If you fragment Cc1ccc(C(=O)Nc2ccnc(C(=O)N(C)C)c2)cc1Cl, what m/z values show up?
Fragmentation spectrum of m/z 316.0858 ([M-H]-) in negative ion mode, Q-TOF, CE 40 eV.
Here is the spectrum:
m/z          I            Ion
--------------------------------------
93.046       2            C5H5N2-
118.017      11
119.025      14           C6H3N2O-
125.017      4            C7H6Cl-
154.053      2
162.068      12           C8H8N3O-
165.068      7
175.034      3
181.042      3
182.062      2
190.062      55           C9H8N3O2-
208.063      9
235.051      3            C14H7N2O2-
280.108      9            C16H14N3O2-
316.084      100          C16H15ClN3O2-
